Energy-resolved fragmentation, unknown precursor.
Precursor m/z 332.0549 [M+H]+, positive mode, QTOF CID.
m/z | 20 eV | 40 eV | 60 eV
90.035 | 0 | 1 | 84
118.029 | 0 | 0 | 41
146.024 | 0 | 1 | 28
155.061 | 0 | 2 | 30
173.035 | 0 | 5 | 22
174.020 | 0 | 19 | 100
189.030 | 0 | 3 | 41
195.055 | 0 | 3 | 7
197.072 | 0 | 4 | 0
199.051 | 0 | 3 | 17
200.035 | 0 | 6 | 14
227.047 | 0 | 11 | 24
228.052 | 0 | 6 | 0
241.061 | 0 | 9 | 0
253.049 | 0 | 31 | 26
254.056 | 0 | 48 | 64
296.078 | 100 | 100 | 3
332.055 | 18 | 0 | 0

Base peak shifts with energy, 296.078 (C14H10N5O3+) first, then 174.020 (C9H4NO3+) at the top of the ramp.
Fragments	296.078 C14H10N5O3+, 200.035 C11H6NO3+, 199.051 C11H7N2O2+, 189.030 C9H5N2O3+, 174.020 C9H4NO3+, 173.035 C9H5N2O2+
Formula	C14H10ClN5O3
Name	2-[1-chloro-2-(1-methyl-1H-1,2,3-triazol-5-yl)ethenyl]-4-oxo-3,4-dihydroquinazoline-7-carboxylic acid
Smiles	Cn1nncc1C=C(Cl)c1nc2cc(C(=O)O)ccc2c(=O)[nH]1
